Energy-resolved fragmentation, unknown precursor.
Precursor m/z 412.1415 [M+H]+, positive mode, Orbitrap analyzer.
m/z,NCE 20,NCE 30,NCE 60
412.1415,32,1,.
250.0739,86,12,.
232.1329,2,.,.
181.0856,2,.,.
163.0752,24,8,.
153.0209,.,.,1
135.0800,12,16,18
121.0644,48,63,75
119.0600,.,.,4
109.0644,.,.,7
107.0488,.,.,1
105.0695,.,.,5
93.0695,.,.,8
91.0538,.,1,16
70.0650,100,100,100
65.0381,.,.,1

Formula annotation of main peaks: 250.0739 C12H13ClN3O+; 163.0752 C10H11O2+; 135.0800 C9H11O+; 121.0644 C8H9O+; 91.0538 C7H7+; 70.0650 C4H8N+
Deduce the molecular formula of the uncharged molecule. C22H22ClN3O3
What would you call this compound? 1-{2-[3-(3-CHLOROPHENYL)-1,2,4-OXADIAZOL-5-YL]PYRROLIDIN-1-YL}-3-(2-METHOXYPHENYL)PROPAN-1-ONE
Annotation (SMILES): COc1ccccc1CCC(=O)N1CCCC1c1nc(-c2cccc(Cl)c2)no1
